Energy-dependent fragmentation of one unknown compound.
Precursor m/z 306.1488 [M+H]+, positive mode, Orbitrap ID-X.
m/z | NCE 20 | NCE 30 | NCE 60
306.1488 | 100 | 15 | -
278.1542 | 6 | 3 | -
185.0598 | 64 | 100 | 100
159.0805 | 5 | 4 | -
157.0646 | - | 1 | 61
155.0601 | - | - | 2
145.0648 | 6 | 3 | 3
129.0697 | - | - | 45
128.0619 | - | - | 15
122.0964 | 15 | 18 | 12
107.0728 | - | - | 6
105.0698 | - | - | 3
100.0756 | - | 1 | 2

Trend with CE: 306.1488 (C20H20NO2+) dominant early, 185.0598 (C12H9O2+) dominant late.
FRAGMENTS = 185.0598 C12H9O2+; 157.0646 C11H9O+; 129.0697 C10H9+; 128.0619 C10H8+; 122.0964 C8H12N+
FORMULA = C20H19NO2
SMILES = c1c(C)ccc2c1OC=CC(C(=O)Nc1cc(C)ccc1C)=C2
